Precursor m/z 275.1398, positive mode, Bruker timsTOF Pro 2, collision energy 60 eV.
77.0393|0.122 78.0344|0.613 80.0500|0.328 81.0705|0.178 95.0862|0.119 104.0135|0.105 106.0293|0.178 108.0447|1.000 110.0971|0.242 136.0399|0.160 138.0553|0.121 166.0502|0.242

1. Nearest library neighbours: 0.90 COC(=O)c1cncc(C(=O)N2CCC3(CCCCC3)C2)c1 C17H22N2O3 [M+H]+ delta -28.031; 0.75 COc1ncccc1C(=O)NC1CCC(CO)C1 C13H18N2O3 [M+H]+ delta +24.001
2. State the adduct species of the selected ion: [M+H]+
3. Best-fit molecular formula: C15H18N2O3
4. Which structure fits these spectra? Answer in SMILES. COC(=O)c1cncc(C(=O)N2CC3CCCC3C2)c1
